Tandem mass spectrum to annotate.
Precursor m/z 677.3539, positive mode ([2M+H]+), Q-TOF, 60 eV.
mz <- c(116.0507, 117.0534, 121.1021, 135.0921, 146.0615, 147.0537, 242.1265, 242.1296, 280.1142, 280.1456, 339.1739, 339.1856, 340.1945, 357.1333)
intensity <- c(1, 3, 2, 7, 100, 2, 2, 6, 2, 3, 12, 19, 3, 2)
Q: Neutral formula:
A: C19H22N4O2
Q: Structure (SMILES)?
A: COc1cc(C#N)ccc1Cn1nc(C)c(C2CCCC(=O)N2)c1C
